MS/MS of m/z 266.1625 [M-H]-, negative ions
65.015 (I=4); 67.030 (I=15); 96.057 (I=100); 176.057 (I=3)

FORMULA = C12H21N5O2
PRECURSOR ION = C12H20N5O2-
FRAGMENTS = 96.057 C4H6N3-, 67.030 C3H3N2-, 65.015 C3HN2-
SMILES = CC(CN1CCOCC1)NC(=O)NCc1cc[nH]n1
INSTRUMENT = Bruker timsTOF Pro 2
COLLISION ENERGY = 40 eV
CCS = 160.4
